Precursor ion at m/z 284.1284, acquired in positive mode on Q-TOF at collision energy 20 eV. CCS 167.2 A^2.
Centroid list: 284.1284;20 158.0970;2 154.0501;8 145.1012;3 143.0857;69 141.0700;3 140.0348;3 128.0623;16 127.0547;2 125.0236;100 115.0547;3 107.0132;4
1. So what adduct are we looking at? [M+H]+
2. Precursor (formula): C17H18NO3+
3. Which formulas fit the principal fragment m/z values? 143.0857 C11H11+, 128.0623 C10H8+, 125.0236 C6H5O3+
4. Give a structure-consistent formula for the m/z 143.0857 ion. C11H11+
5. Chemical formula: C17H17NO3
6. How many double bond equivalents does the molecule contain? 10
7. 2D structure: c1cccc(C23CC(CN2Cc2cc(C(=O)O)co2)C3)c1
